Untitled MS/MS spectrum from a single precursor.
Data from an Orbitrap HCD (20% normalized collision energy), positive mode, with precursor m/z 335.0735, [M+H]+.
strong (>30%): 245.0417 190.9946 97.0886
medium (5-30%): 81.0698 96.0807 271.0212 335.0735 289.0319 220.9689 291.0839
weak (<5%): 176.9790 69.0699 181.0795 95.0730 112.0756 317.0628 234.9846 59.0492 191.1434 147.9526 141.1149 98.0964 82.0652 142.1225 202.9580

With [M+H]+ as the ion type, we get M = 335.0735 - 1.0073 = 334.0662.
Tolerance 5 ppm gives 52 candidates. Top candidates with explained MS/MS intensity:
C10H18ClF2N2O4P +0.4 ppm, 85%
C10H12F2N6O3S +0.8 ppm, 93%
C12H18N2O5S2 +1.5 ppm, 99%
C9H14ClF3N4O4 +2.0 ppm, 94%
C8H14F3N4O5P +2.5 ppm, 97%
Fragment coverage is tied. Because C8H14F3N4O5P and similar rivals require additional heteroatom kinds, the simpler C12H18N2O5S2 is chosen (+1.5 ppm; RDBE 5).
Observed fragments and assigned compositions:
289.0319 C10H13N2O4S2+, loss of ethanol (C2H6O)
271.0212 C10H11N2O3S2+, loss of C2H8O2
245.0417 C9H13N2O2S2+, loss of C3H6O3
190.9946 C5H7N2O2S2+, loss of C7H12O3
97.0886 C6H11N+, loss of C6H8NO5S2
96.0807 C6H10N+, loss of C6H9NO5S2
81.0698 C6H9+, loss of C6H10N2O5S2
Each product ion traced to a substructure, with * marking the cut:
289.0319 *CC1CCCN(S(=O)(=O)c2csnc2C(=O)O)C1
271.0212 *CC1CCCN(S(=O)(=O)c2csnc2C(*)=O)C1
245.0417 *CC1CCCN(S(=O)(=O)c2csnc2*)C1
97.0886 *CC1CCCN(*)C1
Output: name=4-{[3-(ethoxymethyl)piperidin-1-yl]sulfonyl}-1,2-thiazole-3-carboxylic acid; formula=C12H18N2O5S2; smiles=CCOCC1CCCN(S(=O)(=O)c2csnc2C(=O)O)C1
